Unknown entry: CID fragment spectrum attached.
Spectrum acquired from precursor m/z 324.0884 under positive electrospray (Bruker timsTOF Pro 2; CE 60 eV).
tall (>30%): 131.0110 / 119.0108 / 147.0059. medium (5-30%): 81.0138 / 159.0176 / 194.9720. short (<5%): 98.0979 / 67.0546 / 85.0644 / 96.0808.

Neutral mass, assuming [M+H]+: 324.0884 - 1.0073 = 323.0811 Da.
64 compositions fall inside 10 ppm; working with C13H16F3NO3S (+2.6 ppm; RDBE 5).
Product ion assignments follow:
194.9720 C6H2F3O2S+, loss of C7H15NO
131.0110 C6H2F3+, loss of C7H15NO3S
98.0979 C6H12N+, loss of C7H5F3O3S
67.0546 C5H7+, loss of C8H10F3NO3S
Parts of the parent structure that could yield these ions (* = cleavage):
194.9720 *S(=O)(=O)c1cc(F)c(F)cc1F
131.0110 *c1cc(F)c(F)cc1F
Verdict: CCN(CC1CCOC1)S(=O)(=O)c1cc(F)c(F)cc1F (formula C13H16F3NO3S).
Stereochemistry: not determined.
